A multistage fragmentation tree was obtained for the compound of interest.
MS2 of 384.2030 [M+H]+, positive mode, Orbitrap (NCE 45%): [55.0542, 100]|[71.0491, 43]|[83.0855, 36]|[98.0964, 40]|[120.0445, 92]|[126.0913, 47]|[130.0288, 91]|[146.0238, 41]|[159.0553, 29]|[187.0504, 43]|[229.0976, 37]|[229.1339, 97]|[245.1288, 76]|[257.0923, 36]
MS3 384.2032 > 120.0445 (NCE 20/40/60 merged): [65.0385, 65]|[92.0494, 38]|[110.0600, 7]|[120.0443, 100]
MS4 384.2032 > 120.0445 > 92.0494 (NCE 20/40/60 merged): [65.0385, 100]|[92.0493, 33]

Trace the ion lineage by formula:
C20H26N5O3+ -(C13H20N4O2)-> C7H6NO+ -(CO)-> C6H6N+
Formula	C20H25N5O3
Smiles	O=C(Nc1ccc(C(=O)N2CCCCCC2)cc1)c1cn(C2CCOC2)nn1
